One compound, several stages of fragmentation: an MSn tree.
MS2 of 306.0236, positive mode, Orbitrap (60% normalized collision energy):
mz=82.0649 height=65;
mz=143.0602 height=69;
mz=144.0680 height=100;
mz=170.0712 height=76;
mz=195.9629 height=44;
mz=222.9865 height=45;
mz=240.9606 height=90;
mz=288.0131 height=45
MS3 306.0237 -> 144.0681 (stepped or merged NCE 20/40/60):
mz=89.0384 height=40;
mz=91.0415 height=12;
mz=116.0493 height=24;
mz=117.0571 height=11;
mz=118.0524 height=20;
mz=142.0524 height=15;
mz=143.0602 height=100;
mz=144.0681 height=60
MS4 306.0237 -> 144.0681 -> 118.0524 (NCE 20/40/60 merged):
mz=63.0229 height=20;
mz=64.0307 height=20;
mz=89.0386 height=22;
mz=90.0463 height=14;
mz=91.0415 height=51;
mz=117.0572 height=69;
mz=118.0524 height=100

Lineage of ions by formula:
C13H13BrN3O+ -(C4H5BrNO)-> C9H8N2+ -(C2H2)-> C7H6N2+
{"adduct": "[M+H]+", "formula": "C13H12BrN3O", "smiles": "O=C1c2c(Br)c3ncccc3n2CCN1C1CC1"}
